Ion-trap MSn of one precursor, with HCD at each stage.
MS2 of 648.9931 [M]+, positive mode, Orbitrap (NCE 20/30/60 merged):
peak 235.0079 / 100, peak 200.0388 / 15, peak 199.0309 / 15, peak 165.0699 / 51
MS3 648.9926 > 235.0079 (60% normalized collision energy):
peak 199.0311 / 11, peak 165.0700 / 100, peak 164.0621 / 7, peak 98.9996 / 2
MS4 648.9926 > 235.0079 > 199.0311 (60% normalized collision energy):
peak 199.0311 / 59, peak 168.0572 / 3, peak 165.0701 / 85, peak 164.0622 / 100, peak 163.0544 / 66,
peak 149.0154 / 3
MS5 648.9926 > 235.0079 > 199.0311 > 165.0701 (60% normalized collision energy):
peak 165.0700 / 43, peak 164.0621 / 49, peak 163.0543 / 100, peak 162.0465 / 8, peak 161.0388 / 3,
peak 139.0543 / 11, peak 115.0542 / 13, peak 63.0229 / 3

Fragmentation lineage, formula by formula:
C31H23Cl6N2O+ -(C18H14Cl4N2O)-> C13H9Cl2+ -(ClH)-> C13H8Cl+
FORMULA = C31H23Cl6N2O+
SMILES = Clc1ccc(C(c2ccc(Cl)cc2)n2cc[n+](CC(OCc3ccc(Cl)cc3Cl)c3ccc(Cl)cc3Cl)c2)cc1
NAME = Calmidazolium
